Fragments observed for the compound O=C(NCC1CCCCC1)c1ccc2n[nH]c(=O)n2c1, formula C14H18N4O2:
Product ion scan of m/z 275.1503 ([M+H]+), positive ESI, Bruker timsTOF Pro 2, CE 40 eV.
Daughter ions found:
>30%: 134.0358 162.0298 179.0565
5-30%: 78.0341 97.1018 106.0287 108.0559 136.0505
<5%: 93.0442 121.0406 123.0565 137.0600
Collision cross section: 171.4
